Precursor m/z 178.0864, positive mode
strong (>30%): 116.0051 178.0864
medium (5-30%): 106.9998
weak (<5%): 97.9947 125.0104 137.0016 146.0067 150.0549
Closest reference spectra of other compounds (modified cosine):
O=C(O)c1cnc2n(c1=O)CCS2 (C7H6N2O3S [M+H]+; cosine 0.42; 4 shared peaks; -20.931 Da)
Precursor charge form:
[M+H]+
Mass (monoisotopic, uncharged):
177.0790
Formula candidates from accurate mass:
C10H11NO2 (+0.8 ppm)
What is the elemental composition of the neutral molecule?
C10H11NO2
What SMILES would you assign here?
O=C(O)c1ccnc2c1CCCC2
MS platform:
Orbitrap ID-X
Collision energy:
NCE 20
